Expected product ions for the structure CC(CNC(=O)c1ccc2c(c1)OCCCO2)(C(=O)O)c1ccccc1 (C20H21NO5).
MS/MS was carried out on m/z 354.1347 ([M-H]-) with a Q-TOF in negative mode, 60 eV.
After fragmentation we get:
mid: 192.067 [C10H10NO3-] / 147.043 [C9H7O2-] / 118.030 [C7H4NO-] / 105.034 [C7H5O-]
high: 149.061 [C9H9O2-] / 108.020 [C6H4O2-]
